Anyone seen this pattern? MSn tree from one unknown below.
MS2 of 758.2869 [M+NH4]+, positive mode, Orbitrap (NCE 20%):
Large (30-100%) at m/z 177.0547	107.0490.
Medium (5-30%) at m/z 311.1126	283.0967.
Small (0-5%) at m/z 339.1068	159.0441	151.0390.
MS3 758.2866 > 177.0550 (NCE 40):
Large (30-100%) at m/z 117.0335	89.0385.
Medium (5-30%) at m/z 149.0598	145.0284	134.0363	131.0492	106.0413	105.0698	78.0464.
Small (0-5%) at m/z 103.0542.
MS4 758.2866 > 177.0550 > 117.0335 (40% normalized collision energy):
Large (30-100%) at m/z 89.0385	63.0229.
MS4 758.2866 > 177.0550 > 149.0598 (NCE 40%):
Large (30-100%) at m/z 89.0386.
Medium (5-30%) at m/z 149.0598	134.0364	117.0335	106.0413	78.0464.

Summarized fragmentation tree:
C34H48NO18+ -(C24H39NO15)-> C10H9O3+ -(C2H4O2)-> C8H5O+
C34H48NO18+ -(C24H39NO15)-> C10H9O3+ -(CO)-> C9H9O2+
Formula: C34H44O18. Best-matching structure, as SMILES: COc1cc(C=CC(=O)OC(C)(C)C(OC2OC(CO)C(O)C(O)C2O)C(=O)OCc2ccc(OC3OC(CO)C(O)C(O)C3O)cc2)ccc1O.
